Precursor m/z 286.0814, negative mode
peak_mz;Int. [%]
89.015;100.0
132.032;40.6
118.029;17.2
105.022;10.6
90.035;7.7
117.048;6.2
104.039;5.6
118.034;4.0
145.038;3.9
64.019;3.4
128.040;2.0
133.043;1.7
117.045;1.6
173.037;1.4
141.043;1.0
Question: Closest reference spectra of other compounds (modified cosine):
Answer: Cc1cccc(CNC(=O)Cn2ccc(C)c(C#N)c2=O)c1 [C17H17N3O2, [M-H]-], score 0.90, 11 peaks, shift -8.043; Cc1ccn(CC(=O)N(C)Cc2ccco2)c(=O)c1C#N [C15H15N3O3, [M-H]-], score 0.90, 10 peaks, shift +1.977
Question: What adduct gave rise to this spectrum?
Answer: [M-H]-
Question: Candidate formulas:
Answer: C12H12F3N3O2 (+1.8 ppm), C10H23ClNO2PS (+3.9 ppm), C7H15F2N5O3S (+8.0 ppm); 32 CHNOPSFCl formulas within 10 ppm
Question: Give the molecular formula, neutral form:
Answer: C12H12F3N3O2
Question: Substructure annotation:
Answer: amide, nitrile, pyridine, trifluoromethyl
Question: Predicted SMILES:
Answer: c1(C)ccn(CC(=O)N(C)CC(F)(F)F)c(=O)c1C#N
Question: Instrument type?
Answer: Bruker timsTOF Pro 2
Question: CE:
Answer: 60 eV
Question: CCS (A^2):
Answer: 158.1
